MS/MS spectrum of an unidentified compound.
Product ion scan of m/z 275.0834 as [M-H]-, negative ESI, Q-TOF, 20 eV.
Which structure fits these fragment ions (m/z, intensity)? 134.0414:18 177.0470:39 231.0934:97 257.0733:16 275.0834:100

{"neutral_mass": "276.0910", "precursor_ion": "C14H12FN2O3-", "fragments": "257.0733 C14H10FN2O2-; 231.0934 C13H12FN2O-; 177.0470 C9H6FN2O-; 134.0414 C8H5FN-", "formula": "C14H13FN2O3", "groups": "carboxylic acid; amide; benzene ring; indole; pyrrolidine; aryl fluoride", "smiles": "C1CC(C(=O)O)CN1C(=O)c1cc2cc(F)ccc2[nH]1"}
